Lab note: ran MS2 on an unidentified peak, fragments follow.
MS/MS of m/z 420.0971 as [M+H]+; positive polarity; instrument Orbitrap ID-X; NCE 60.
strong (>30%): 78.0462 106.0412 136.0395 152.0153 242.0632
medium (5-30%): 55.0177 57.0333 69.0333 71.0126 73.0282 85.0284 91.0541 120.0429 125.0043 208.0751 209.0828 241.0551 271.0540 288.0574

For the [M+H]+ case the neutral comes to 420.0971 - 1.0073 = 419.0898 Da.
Taking C17H17N5O6S from the 115 candidates at 5 ppm (-0.3 ppm error, RDBE 12).
My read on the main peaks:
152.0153 C5H4N4S+, loss of C12H14NO6
136.0395 C7H6NO2+, loss of C10H12N4O4S
106.0412 C7H6O+, loss of C10H12N5O5S
78.0462 C6H6+, loss of C11H12N5O6S
57.0333 C3H5O+, loss of C14H13N5O5S
Interpreted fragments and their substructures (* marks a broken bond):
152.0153 *Sc1ncnc2c1ncn2*
136.0395 *Cc1ccc([N+](=O)[O-])cc1
78.0462 *c1ccc(*)cc1
The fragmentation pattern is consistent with n1cn(C2OC(CO)C(O)C2O)c2ncnc(SCc3ccc([N+](=O)[O-])cc3)c12, formula C17H17N5O6S.
